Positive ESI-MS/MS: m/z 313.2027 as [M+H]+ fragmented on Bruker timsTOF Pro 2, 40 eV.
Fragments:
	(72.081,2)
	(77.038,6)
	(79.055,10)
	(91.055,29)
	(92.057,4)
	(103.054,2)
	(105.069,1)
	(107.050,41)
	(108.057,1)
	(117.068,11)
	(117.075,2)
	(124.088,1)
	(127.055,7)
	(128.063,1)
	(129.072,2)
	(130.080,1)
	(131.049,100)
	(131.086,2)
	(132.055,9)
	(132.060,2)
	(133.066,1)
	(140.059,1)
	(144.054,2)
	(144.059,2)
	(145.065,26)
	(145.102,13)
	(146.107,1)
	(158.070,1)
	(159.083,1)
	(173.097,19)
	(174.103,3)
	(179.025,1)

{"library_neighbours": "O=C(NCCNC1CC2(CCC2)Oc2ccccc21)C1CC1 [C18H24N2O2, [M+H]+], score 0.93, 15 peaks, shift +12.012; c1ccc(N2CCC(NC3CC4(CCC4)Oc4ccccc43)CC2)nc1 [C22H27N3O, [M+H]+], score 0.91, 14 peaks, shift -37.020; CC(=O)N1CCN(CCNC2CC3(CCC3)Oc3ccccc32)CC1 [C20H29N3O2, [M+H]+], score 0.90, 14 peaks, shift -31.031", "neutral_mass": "312.1950", "formula": "C18H24N4O", "precursor_ion": "C18H25N4O+", "fragments": "173.097 C12H13O+; 145.102 C11H13+; 145.065 C10H9O+; 131.049 C9H7O+; 127.055 C10H7+; 107.050 C7H7O+; 91.055 C7H7+; 79.055 C6H7+", "groups": "secondary amine, benzene ring", "smiles": "CC(CCn1cncn1)NC1CC2(CCC2)Oc2ccccc21"}
